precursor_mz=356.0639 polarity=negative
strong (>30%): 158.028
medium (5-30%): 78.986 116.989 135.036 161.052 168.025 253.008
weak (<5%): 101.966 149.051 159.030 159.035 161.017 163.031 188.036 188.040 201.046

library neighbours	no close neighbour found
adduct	[M-H]-
candidate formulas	C13H13F2N5O3S (+1.3 ppm), C18H10F3N3O2 (-3.7 ppm), C18H13ClFN3O2 (+8.8 ppm); 119 CHNOPSFCl formulas within 10 ppm
formula	C13H13F2N5O3S
fragments	116.989 CHN4OS-, 78.986 CH3O2S-
smiles	O=C(CS(=O)(=O)Cc1nnnn1C1CC1)Nc1ccc(F)cc1F
instrument	Bruker timsTOF Pro 2
collision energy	40 eV
ccs	170.2
